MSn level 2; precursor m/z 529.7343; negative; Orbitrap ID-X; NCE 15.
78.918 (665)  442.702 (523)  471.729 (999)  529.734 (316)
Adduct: [M-H]-
Formula: C11H9Br4N3O2
Fragments: 471.729 C9H6Br4N3-; 442.702 C8H3Br4N2-; 78.918 Br-
Class: Carboxylic acids and derivatives / Amino acids, peptides, and analogues
Smiles: CN(C)c1nc2c(Br)c(Br)c(Br)c(Br)c2n1CC(=O)O
Name: TMCB
